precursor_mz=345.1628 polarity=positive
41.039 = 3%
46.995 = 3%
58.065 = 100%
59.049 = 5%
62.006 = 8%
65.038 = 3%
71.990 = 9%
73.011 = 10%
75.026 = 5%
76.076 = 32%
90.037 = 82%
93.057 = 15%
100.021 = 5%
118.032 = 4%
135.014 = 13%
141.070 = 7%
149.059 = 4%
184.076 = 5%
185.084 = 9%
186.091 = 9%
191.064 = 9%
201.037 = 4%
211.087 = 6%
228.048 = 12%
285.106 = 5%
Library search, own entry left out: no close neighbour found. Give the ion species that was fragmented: [M+H]+. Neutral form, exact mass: 344.1558. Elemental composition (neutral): C19H24N2O2S. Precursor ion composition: C19H25N2O2S+. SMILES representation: CC(C)OCCCNC(=S)Nc1ccc(Oc2ccccc2)cc1. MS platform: Orbitrap ID-X. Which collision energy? NCE 60.
